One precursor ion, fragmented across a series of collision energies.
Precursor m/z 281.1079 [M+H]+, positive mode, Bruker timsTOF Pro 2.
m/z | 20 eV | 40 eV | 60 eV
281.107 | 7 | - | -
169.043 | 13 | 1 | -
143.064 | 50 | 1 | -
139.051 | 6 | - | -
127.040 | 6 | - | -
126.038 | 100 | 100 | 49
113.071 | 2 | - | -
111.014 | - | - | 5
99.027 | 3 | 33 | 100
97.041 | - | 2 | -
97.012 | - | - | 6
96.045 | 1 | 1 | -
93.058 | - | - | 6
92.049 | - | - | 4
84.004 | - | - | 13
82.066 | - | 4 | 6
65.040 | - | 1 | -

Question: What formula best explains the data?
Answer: C12H16N4O2S
Question: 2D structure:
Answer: CCc1cnc(CNC(=O)Nc2c(C)noc2C)s1
